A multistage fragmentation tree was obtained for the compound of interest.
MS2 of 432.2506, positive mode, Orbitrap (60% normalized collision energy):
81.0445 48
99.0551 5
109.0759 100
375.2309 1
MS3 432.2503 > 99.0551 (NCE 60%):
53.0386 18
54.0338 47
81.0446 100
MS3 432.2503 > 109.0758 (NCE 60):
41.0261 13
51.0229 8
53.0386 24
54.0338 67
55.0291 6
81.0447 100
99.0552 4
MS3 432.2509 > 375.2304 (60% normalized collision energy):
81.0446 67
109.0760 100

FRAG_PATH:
C24H30N7O+ -(C18H21N5O)-> C6H9N2+
C24H30N7O+ -(C2H3NO)-> C22H27N6+
Ion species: [M+H]+. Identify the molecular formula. C24H29N7O. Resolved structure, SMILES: CCN(CC)c1ccc(-c2nc3cc(C(=O)NC)ccc3n2Cc2ccn(CC)n2)cn1. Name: CBP/p300-IN-3.
